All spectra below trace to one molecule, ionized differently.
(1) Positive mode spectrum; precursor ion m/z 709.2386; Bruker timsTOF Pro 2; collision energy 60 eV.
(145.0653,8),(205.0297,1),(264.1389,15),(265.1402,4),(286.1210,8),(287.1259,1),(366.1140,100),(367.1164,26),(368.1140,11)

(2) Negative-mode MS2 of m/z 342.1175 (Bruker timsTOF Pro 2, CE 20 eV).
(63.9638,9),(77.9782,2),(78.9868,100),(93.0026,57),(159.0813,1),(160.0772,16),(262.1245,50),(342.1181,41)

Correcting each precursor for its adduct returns 343.1247 from 709.2386 as [2M+Na]+; 343.1248 from 342.1175 as [M-H]-.
Which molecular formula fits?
C19H21NO3S
Fragment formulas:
from the [2M+Na]+ precursor, 366.1140 C19H21NNaO3S+; 286.1210 C18H17NNaO+
Propose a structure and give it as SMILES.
CS(=O)(=O)CC(NC(=O)c1ccc2c(c1)CCC2)c1ccccc1
